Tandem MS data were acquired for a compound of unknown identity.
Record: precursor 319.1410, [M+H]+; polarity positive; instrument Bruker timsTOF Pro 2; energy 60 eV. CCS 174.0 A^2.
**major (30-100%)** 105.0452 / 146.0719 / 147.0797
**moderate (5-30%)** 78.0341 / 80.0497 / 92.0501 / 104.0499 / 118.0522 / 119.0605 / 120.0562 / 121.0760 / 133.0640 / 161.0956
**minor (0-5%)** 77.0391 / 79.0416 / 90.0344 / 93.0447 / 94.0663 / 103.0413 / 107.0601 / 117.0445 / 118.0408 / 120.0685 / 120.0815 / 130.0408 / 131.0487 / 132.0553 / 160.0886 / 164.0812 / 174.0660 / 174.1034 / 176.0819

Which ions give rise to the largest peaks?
146.0719 C8H8N3+; 92.0501 C6H6N+; 80.0497 C5H6N+; 78.0341 C5H4N+; 77.0391 C6H5+
Give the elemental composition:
C15H18N4O4
Unsaturation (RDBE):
9
Deduced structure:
Cc1cc(C(=O)N2CCOCC2CC(=O)O)c2cnn(C)c2n1
